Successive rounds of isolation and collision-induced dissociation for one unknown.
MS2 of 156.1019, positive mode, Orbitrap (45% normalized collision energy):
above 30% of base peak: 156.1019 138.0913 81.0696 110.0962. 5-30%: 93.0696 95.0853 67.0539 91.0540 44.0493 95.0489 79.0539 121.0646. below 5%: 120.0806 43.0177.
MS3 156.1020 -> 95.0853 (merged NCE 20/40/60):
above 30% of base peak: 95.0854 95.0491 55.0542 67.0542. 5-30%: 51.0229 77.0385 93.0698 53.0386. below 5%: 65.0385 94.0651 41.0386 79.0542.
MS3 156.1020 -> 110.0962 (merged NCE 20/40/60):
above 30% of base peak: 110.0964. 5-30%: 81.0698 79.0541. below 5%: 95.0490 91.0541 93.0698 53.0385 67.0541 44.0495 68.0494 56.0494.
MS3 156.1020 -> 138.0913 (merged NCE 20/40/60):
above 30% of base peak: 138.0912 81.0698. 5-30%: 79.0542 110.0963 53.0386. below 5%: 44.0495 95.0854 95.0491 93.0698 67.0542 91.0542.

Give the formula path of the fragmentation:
C8H14NO2+ -(CH3NO2)-> C7H11+
C8H14NO2+ -(CH2O2)-> C7H12N+
C8H14NO2+ -(H2O)-> C8H12NO+
Give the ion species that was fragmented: [M+H]+. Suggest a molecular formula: C8H13NO2. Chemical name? 3-AZABICYCLO[3.2.1]OCTANE-8-CARBOXYLIC ACID. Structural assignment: O=C(O)C1C2CCC1CNC2.
